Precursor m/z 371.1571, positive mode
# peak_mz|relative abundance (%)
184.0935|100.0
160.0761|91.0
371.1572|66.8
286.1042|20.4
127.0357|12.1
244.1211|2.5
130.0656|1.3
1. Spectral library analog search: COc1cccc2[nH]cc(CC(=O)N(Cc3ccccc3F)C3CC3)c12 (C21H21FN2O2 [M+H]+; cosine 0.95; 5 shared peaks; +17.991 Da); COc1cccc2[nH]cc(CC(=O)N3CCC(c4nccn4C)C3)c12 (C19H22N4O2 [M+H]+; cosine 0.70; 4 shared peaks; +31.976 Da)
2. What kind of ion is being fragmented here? [M+H]+
3. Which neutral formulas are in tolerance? C21H20F2N2O2 (+1.5 ppm), C13H27FN4O3S2 (-2.8 ppm), C21H23FN2OS (-4.6 ppm), C23H27ClS (-6.4 ppm); 90 CHNOPSFCl formulas within 10 ppm
4. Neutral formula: C21H20F2N2O2
5. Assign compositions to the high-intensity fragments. 184.0935 C10H12F2N+, 160.0761 C10H10NO+, 127.0357 C7H5F2+
6. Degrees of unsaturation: 12
7. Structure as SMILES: COc1cccc2[nH]cc(CC(=O)N(Cc3ccc(F)cc3F)C3CC3)c12
8. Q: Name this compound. N-cyclopropyl-N-[(2,4-difluorophenyl)methyl]-2-(4-methoxy-1H-indol-3-yl)acetamide
9. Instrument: Bruker timsTOF Pro 2
10. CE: 20 eV
11. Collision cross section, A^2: 181.0
